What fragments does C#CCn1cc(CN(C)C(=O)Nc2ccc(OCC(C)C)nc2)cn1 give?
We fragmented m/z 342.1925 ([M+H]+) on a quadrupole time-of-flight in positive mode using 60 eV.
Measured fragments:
| mass | I(rel) |
| ----- | ----- |
| 76.019 | 3 |
| 81.045 | 2 |
| 91.030 | 12 |
| 92.050 | 2 |
| 119.025 | 100 |
| 119.061 | 7 |
| 137.035 | 83 |
CCS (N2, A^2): 190.7
